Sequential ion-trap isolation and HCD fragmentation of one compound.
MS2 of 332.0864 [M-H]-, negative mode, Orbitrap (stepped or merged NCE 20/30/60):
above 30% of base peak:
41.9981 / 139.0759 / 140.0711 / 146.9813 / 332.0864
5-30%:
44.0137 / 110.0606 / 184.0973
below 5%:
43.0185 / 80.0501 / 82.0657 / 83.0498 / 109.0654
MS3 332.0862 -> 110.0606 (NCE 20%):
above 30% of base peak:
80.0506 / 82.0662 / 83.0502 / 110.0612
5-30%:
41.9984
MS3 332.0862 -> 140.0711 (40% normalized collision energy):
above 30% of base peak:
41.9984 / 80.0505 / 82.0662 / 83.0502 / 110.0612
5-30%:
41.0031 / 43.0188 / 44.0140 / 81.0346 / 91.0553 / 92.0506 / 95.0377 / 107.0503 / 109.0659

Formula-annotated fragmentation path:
C15H17ClF2NO3- -(C9H9ClF2O2)-> C6H8NO-
C15H17ClF2NO3- -(C8H7ClF2O)-> C7H10NO2-
Assigned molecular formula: C15H18ClF2NO3. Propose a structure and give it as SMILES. O=C(NC(CCO)C1CCOCC1)c1cc(F)c(F)cc1Cl.
